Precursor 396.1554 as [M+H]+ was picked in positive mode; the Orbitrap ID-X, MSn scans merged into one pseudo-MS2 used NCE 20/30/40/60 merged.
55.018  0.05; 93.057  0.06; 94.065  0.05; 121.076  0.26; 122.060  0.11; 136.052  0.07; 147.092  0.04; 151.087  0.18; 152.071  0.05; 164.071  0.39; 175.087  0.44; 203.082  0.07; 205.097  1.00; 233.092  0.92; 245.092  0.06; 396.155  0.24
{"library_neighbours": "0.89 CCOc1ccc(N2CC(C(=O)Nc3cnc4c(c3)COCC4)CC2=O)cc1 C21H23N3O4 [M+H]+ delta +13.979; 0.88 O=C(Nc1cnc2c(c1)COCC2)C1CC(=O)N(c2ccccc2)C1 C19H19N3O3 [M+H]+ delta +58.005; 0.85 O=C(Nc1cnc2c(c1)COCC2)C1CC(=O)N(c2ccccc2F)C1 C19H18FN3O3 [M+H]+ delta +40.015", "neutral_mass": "395.1481", "formula": "C21H21N3O5", "smiles": "O=C(Nc1cnc2c(c1)COCC2)C1CC(=O)N(c2ccc3c(c2)OCCO3)C1"}
